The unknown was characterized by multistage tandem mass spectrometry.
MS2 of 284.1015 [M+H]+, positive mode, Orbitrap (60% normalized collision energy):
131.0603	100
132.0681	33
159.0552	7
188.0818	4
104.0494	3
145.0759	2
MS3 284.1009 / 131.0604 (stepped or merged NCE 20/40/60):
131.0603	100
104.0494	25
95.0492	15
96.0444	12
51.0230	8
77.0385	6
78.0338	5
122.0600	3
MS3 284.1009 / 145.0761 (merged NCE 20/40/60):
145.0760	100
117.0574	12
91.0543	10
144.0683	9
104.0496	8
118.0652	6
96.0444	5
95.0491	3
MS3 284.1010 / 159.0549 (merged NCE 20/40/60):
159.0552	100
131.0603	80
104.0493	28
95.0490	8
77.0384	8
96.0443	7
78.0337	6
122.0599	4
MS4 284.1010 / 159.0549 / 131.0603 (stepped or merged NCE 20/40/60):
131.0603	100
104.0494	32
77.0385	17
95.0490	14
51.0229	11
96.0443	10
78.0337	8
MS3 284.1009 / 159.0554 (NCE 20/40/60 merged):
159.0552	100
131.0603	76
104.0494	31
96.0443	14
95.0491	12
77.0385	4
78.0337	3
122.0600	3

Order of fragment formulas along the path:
C13H13F3N3O+, minus C5H6F3NO gives C8H7N2+
C13H13F3N3O+, minus C4H6F3N gives C9H7N2O+, minus CO gives C8H7N2+
Question: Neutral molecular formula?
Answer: C13H12F3N3O
Question: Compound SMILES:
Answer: c1cnc2[nH]cc(CC(=O)N3CC(C(F)(F)F)C3)c2c1
